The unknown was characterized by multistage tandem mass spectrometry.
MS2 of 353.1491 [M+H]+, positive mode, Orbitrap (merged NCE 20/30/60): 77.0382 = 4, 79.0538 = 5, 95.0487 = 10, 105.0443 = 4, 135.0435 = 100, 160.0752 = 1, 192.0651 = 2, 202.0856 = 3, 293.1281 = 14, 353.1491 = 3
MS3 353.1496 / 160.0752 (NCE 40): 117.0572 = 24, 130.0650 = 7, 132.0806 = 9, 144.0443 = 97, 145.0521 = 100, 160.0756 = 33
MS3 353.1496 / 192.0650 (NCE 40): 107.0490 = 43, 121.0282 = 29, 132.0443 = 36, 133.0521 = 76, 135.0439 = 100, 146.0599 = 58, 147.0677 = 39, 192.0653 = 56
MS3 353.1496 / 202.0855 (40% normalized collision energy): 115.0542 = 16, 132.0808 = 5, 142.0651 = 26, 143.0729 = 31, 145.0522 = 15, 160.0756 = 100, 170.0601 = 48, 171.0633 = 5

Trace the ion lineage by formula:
C20H21N2O4+, minus C10H11NO3 gives C10H10NO+
C20H21N2O4+, minus C10H11NO gives C10H10NO3+
C20H21N2O4+, minus C8H9NO2 gives C12H12NO2+
1. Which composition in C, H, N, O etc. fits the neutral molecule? C20H20N2O4
2. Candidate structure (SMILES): COC(=O)C(Cc1c[nH]c2ccccc12)NC(=O)c1ccccc1OC
